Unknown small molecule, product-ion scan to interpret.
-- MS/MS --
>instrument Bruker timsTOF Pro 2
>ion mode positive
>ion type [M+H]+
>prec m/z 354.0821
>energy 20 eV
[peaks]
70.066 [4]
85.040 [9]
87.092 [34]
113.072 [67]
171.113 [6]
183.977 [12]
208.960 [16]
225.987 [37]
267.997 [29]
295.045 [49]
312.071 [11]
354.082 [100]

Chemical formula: C15H20BrN3O2
Please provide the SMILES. O=C(CC(NC(C)=O)c1ccc(Br)cc1)N1CCC(N)C1
